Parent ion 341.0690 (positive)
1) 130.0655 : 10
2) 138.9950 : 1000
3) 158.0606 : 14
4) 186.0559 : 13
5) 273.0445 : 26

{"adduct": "[M+H]+", "formula": "C18H13ClN2O3", "rdbe": "13", "smiles": "O=C(c1cccc(Cl)c1)N1N=C(c2ccco2)CC1c1ccco1", "instrument": "Orbitrap ID-X", "collision_energy": "NCE 30"}
